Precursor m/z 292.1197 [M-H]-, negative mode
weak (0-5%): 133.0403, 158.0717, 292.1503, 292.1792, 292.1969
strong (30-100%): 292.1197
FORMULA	C16H15N5O
PRECURSOR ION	C16H14N5O-
GROUPS	amide, pyridine, pyrazole
SMILES	Cc1cc(NC(=O)c2cncc(-c3cnn(C)c3)c2)ccn1
INSTRUMENT	Orbitrap ID-X
COLLISION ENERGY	NCE 20%
